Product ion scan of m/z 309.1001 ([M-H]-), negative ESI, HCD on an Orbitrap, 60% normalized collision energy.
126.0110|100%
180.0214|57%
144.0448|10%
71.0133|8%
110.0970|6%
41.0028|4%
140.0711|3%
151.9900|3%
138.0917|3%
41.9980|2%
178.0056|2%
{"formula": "C15H19ClN2O3", "fragments": "180.0214 C9H7ClNO-; 151.9900 C7H3ClNO-; 144.0448 C9H6NO-; 140.0711 C7H10NO2-; 126.0110 C6H5ClN-; 110.0970 C7H12N-; 71.0133 C3H3O2-; 41.0028 C2HO-", "groups": "carboxylic acid; amide; secondary amine; benzene ring; aryl chloride", "smiles": "O=C(CC(NC1CCCC1)C(=O)O)Nc1cccc(Cl)c1"}
